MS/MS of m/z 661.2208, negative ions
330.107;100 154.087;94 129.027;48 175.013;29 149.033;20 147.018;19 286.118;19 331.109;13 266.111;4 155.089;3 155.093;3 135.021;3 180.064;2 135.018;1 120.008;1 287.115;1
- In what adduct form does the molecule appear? [2M-H]-
- Molecular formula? C14H16F3N3O3
- Connectivity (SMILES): O=C(O)C1CC12CCN(C(=O)Cn1ccc(C(F)(F)F)n1)CC2
- MS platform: Bruker timsTOF Pro 2
- CE: 60 eV
- Collision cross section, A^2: 243.1
